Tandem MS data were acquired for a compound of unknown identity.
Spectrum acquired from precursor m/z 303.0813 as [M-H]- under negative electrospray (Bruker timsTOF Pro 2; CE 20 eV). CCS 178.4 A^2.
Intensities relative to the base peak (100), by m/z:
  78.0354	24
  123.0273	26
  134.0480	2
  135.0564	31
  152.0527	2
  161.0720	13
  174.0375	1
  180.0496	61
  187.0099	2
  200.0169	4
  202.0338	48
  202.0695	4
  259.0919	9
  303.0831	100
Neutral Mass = 304.0882
Precursor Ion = C15H15N2O3S-
Fragments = 259.0919 C14H15N2OS-; 180.0496 C9H10NOS-; 161.0720 C9H9N2O-; 135.0564 C7H7N2O-; 123.0273 C7H7S-; 78.0354 C5H4N-
Neutral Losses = CO2 (carbon dioxide) to 259.0919
Formula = C15H16N2O3S
Rdbe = 9
Groups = carboxylic acid, amide, pyridine, thiophene
Smiles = CC(Cc1ccsc1)N(C)C(=O)c1ccc(C(=O)O)nc1
Name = 5-{methyl[1-(thiophen-3-yl)propan-2-yl]carbamoyl}pyridine-2-carboxylic acid
